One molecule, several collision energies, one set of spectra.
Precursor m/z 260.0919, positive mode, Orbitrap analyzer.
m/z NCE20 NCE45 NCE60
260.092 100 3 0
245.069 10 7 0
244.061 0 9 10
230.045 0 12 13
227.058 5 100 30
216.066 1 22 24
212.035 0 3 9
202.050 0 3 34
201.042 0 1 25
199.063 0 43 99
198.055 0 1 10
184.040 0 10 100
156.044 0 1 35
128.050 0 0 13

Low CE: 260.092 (C14H14NO4+) most intense. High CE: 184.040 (C11H6NO2+) most intense.
{"adduct": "[M+H]+", "fragments": "230.045 C12H8NO4+, 227.058 C13H9NO3+, 216.066 C12H10NO3+, 202.050 C11H8NO3+, 201.042 C11H7NO3+, 199.063 C12H9NO2+, 184.040 C11H6NO2+", "formula": "C14H13NO4", "class": "Furanoquinolines", "smiles": "c1(OC)c(OC)ccc2c(OC)c3ccoc3nc12", "name": "Skimmianine", "reported_from": "Ruta graveolens, Haplophyllum acutifolium, Glycosmis pentaphylla and 117 more"}
